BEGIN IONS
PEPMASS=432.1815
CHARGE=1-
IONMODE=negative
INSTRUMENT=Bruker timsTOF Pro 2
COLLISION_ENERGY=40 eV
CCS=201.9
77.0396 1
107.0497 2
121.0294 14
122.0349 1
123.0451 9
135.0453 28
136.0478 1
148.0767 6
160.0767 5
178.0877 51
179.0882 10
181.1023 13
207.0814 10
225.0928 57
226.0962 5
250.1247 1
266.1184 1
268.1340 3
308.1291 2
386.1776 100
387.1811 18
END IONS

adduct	[M+HCOO]-
formula	C25H25NO3
groups	amide; phenol; benzene ring; morpholine
smiles	c1cccc(C(CC(=O)N2CCOC(c3cccc(O)c3)C2)c2ccccc2)c1
name	1-[2-(3-hydroxyphenyl)morpholin-4-yl]-3,3-diphenylpropan-1-one
